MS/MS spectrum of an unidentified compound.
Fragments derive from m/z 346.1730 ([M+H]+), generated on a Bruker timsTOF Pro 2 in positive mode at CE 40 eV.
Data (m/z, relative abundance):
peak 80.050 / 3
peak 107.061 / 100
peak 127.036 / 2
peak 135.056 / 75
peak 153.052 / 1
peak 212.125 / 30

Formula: C19H21F2N3O
Smiles: O=C(CCc1ccncn1)N1CCC(Cc2ccc(F)c(F)c2)CC1
Name: 1-{4-[(3,4-difluorophenyl)methyl]piperidin-1-yl}-3-(pyrimidin-4-yl)propan-1-one
